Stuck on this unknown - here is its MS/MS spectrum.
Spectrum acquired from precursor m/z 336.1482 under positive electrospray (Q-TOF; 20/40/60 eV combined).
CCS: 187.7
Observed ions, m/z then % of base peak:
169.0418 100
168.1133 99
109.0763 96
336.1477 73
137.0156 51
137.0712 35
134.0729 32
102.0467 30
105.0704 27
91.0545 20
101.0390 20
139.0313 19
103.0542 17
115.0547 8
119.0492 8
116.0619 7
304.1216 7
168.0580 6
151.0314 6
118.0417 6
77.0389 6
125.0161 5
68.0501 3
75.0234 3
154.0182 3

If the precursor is [M+H]+, then M = 336.1482 - 1.0073 = 335.1409 Da.
Of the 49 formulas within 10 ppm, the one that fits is C17H22ClN3O2 (+2.6 ppm, RDBE 8).
Interpretation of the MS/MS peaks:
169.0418 C9H10ClO+, loss of C8H13N3O
168.1133 C8H14N3O+, loss of C9H9ClO
137.0712 C7H9N2O+, loss of C10H14ClNO
137.0156 C8H6Cl+, loss of C9H17N3O2
109.0763 C6H9N2+, loss of C11H14ClNO2
105.0704 C8H9+, loss of C9H14ClN3O2
102.0467 C8H6+, loss of C9H17ClN3O2
Substructures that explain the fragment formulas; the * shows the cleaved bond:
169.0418 *C(COC)c1ccc(Cl)cc1
168.1133 *N(C)C(=O)Cc1c(C)n[nH]c1C
137.0712 *C(=O)Cc1c(C)n[nH]c1C
137.0156 *CC(*)c1ccc(Cl)cc1
Confirmed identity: N-[1-(4-chlorophenyl)-2-methoxyethyl]-2-(3,5-dimethyl-1H-pyrazol-4-yl)-N-methylacetamide, C17H22ClN3O2, COCC(c1ccc(Cl)cc1)N(C)C(=O)Cc1c(C)n[nH]c1C
